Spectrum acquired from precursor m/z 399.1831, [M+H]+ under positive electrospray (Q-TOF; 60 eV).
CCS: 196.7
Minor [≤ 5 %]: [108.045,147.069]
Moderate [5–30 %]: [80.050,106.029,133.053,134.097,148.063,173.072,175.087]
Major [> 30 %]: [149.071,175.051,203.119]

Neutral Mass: 398.1754
Precursor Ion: C21H24FN4O3+
Fragments: 175.087 C10H11N2O+, 149.071 C8H9N2O+, 148.063 C8H8N2O+
Formula: C21H23FN4O3
Rdbe: 12
Groups: amide; urea; benzene ring; aryl fluoride
Smiles: CCCC(NC(=O)NCc1ccc(F)cc1)C(=O)Nc1ccc2nc(C)oc2c1
